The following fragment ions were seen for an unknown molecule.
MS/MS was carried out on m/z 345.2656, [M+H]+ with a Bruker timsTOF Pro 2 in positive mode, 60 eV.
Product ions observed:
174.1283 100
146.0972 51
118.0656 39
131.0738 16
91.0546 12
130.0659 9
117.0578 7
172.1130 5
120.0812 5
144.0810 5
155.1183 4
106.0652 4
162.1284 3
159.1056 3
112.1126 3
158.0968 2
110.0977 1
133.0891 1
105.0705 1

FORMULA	C20H32N4O
SMILES	NCCC1CCCN(C(=O)NCc2ccccc2N2CCCCC2)C1
